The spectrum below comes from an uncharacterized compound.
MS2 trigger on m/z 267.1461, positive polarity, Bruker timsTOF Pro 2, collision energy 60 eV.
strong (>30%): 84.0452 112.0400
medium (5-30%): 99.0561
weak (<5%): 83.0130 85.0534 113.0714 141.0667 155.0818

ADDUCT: [M+H]+
FORMULA: C12H18N4O3
SMILES: CCCN(Cc1nnc(C)o1)C1CC(=O)N(C)C1=O
